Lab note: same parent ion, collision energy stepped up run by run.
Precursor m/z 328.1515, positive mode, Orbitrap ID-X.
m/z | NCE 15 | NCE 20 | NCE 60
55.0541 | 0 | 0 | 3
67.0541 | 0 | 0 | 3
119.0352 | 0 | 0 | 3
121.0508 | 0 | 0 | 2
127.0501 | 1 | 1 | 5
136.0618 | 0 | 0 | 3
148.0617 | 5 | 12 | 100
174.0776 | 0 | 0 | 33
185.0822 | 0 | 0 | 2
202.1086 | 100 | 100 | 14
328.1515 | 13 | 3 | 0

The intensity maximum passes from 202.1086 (C10H12N5+) at low energy to 148.0617 (C6H6N5+) at high energy.
1. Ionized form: [M+H]+
2. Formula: C15H17N7O2
3. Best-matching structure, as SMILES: N1(c2ncnc3nc[nH]c23)CCC(Oc2ncc(OC)cn2)CC1
